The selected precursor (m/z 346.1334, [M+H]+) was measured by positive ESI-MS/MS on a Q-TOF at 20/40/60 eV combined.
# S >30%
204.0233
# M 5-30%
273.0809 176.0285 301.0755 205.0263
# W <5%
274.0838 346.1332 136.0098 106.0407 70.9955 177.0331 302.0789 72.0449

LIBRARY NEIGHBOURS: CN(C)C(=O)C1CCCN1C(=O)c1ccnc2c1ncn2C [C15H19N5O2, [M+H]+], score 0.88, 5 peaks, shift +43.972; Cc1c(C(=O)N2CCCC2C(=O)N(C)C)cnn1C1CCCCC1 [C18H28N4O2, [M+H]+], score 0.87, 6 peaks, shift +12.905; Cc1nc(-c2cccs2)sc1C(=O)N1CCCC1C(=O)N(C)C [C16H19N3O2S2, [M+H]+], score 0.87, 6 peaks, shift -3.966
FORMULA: C16H19N5O2S
PRECURSOR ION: C16H20N5O2S+
FRAGMENTS: 273.0809 C13H13N4OS+; 204.0233 C9H6N3OS+; 176.0285 C8H6N3S+
GROUPS: amide, pyrrolidine, thiazole, pyrimidine
SMILES: Cc1nc(-c2ncccn2)sc1C(=O)N1CCCC1C(=O)N(C)C
